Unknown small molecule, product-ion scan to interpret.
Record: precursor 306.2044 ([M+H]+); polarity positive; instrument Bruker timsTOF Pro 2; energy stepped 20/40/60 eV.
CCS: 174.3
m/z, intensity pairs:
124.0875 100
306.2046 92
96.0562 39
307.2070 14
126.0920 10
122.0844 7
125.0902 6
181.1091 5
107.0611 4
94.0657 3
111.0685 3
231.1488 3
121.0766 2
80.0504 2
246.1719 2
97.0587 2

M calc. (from [M+H]+): 306.2044 - 1.0073 = 305.1971 Da
Searched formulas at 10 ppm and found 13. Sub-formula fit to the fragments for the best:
C11H24FN7O2 -1.4 ppm, 83%
C14H23N7O +2.3 ppm, 89%
C12H28N5O2P -3.1 ppm, 81%
C11H27N7OS -8.7 ppm, 81%
The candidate C14H23N7O wins on explained fragment intensity; error +2.3 ppm, RDBE 7.
What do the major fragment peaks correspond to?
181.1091 C8H13N4O+, loss of C6H11N3
124.0875 C6H10N3+, loss of C8H14N4O
122.0844 C7H10N2+, loss of C7H14N5O
111.0685 C4H7N4+, loss of C10H17N3O
107.0611 C6H7N2+, loss of C8H17N5O
96.0562 C4H6N3+, loss of C10H18N4O
94.0657 C6H8N+, loss of C8H16N6O
In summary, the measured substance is CCn1nc(C)c(CN2CC(OC)C(c3cn(C)nn3)C2)n1, of composition C14H23N7O.
